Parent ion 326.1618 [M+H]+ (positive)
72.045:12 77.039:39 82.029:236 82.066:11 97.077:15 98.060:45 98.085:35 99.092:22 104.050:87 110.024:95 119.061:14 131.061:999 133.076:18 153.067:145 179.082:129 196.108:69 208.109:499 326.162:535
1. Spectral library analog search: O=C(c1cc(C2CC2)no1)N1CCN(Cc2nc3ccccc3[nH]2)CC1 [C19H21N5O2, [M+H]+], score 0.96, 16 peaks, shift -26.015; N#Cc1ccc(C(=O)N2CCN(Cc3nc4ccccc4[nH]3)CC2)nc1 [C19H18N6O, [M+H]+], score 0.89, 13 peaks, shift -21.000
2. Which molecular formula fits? C17H19N5O2
3. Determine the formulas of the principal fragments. 208.109 C10H14N3O2+, 131.061 C8H7N2+, 82.029 C4H4NO+
4. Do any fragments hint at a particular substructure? 77.039 = phenyl
5. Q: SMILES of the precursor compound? Cc1cc(C(=O)N2CCN(Cc3nc4ccccc4[nH]3)CC2)on1
6. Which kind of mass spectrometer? Bruker timsTOF Pro 2
7. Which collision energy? stepped 20/40/60 eV
8. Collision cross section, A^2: 176.7
